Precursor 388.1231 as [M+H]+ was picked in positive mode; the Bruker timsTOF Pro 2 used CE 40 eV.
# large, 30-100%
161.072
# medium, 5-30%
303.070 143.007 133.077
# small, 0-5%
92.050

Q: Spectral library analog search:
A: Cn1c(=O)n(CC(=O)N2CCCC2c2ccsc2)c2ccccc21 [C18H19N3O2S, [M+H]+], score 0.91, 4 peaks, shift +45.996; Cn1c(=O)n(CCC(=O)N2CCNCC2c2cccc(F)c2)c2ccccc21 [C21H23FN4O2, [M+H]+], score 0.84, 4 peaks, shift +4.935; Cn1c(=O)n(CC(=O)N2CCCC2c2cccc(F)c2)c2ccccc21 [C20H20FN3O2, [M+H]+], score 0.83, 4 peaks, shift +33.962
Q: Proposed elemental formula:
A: C20H19ClFN3O2
Q: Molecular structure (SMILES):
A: Cn1c(=O)n(CC(=O)N(Cc2c(F)cccc2Cl)C2CC2)c2ccccc21
